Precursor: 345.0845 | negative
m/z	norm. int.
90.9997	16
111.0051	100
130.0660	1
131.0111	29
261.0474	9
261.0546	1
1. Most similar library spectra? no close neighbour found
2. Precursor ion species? [M-H]-
3. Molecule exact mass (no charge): 346.0929
4. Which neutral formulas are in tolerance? C18H13F3N2O2 (-3.3 ppm), C10H20F2N4O3S2 (-7.8 ppm), C9H12F2N10OS (+9.7 ppm); 101 CHNOPSFCl formulas within 10 ppm
5. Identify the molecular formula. C18H13F3N2O2
6. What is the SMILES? Cn1c(=O)c(CNC(=O)c2ccc(F)c(F)c2F)cc2ccccc21
7. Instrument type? Bruker timsTOF Pro 2
8. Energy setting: 60 eV
9. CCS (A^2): 180.6
